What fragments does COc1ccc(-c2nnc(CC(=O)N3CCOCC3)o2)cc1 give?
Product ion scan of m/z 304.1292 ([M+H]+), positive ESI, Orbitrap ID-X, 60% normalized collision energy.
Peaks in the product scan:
{"peaks": [[42.0337, 8], [70.0284, 47], [70.0648, 12], [77.0382, 3], [88.0754, 28], [95.0488, 4], [100.0754, 4], [114.0547, 15], [125.0594, 6], [133.0519, 14], [133.0645, 9], [135.0438, 100], [146.0598, 24], [149.0707, 6], [174.0550, 6], [217.0611, 7]]}
